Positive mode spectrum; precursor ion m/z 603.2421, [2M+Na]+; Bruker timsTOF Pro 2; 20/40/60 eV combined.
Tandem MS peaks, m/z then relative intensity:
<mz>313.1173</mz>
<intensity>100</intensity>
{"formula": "C15H18N2O4"}
